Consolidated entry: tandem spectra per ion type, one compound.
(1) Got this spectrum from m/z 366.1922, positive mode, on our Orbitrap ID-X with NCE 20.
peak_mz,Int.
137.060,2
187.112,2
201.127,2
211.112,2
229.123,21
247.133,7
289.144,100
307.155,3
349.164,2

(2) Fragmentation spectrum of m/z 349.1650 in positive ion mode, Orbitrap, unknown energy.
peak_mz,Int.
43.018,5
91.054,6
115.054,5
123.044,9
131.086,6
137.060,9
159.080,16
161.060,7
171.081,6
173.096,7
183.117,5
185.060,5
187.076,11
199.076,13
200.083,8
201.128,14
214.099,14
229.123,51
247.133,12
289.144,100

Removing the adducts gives 348.1584 from 366.1922 as [M+NH4]+; 348.1577 from 349.1650 as [M+H]+.
What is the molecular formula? C19H24O6
Which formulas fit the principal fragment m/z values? from the [M+H]+ precursor, 289.144 C17H21O4+; 229.123 C15H17O2+; 214.099 C14H14O2+; 201.128 C14H17O+; 159.080 C11H11O+
Compound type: Sesquiterpenoids
Propose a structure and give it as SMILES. CC(=O)OC1CCC(C)C2(C)C(OC(C)=O)c3c(C)coc3C(=O)C12
